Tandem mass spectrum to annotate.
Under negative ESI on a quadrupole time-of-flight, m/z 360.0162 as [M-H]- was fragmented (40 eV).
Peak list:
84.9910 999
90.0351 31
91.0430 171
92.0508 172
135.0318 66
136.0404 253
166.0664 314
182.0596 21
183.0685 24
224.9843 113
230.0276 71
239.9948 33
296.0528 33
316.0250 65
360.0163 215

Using [M-H]-, the arithmetic 360.0162 + 1.0073 gives 361.0235 Da for M.
Mass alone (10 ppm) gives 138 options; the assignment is C14H10F3NO5S, error +0.8 ppm, RDBE 9.
Which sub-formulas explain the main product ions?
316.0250 C13H9F3NO3S-, loss of carbon dioxide (CO2)
230.0276 C12H8NO2S-, loss of C2HF3O3
224.9843 C7H4F3O3S-, loss of C7H5NO2
136.0404 C7H6NO2-, loss of C7H3F3O3S
92.0508 C6H6N-, loss of C8H3F3O5S
91.0430 C6H5N-, loss of C8H4F3O5S
84.9910 CF3O-, loss of C13H9NO4S
The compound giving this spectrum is 3-[2-(trifluoromethoxy)benzenesulfonamido]benzoic acid, C14H10F3NO5S, SMILES O=C(O)c1cccc(NS(=O)(=O)c2ccccc2OC(F)(F)F)c1.
